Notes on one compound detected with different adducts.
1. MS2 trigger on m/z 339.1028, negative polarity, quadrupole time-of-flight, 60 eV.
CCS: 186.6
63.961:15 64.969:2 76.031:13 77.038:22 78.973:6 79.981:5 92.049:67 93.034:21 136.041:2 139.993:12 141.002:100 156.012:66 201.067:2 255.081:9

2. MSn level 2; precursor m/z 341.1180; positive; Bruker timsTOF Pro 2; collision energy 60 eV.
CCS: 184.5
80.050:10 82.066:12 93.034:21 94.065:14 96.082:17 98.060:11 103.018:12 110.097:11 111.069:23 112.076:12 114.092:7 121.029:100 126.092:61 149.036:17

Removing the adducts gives 340.1101 from 339.1028 as [M-H]-; 340.1107 from 341.1180 as [M+H]+.
- Provide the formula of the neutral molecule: C15H20N2O5S
- Determine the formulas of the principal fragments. from the [M+H]+ precursor, 126.092 C7H12NO+, 121.029 C7H5O2+, 111.069 C6H9NO+, 96.082 C6H10N+, 93.034 C6H5O+
- What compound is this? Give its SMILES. O=C(O)c1ccc(S(=O)(=O)NCC2CN(C3CC3)CCO2)cc1
- Name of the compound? 4-{[(4-cyclopropylmorpholin-2-yl)methyl]sulfamoyl}benzoic acid
